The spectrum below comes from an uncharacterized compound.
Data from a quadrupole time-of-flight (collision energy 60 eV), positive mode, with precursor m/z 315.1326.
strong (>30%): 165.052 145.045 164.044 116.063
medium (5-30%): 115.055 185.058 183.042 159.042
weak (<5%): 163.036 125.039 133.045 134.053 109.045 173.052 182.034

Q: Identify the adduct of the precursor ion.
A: [M+H]+
Q: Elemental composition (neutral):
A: C15H17F3N2O2
Q: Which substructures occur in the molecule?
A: amide; benzene ring; trifluoromethyl
Q: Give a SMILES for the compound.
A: CCNC(=O)CNC(=O)C1(c2cccc(C(F)(F)F)c2)CC1
